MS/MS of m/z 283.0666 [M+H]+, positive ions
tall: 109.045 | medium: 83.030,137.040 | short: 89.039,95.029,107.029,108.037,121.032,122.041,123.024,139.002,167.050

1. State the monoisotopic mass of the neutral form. 282.0587
2. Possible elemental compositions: C11H11FN4O2S (+2.3 ppm), C10H10N4O6 (-2.5 ppm), C12H20Cl2OS (-6.6 ppm), C10H16Cl2F4 (+9.9 ppm); 44 CHNOPSFCl formulas within 10 ppm
3. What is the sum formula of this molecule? C11H11FN4O2S
4. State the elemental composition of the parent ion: C11H12FN4O2S+
5. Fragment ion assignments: 137.040 C8H6FO+; 109.045 C7H6F+
6. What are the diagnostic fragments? 109.045 = fluorobenzyl
7. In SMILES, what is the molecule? COC(=O)c1cc(F)ccc1CSc1nnc(N)[nH]1
8. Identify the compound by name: methyl 2-{[(5-amino-4H-1,2,4-triazol-3-yl)sulfanyl]methyl}-5-fluorobenzoate
9. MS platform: Bruker timsTOF Pro 2
10. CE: 60 eV
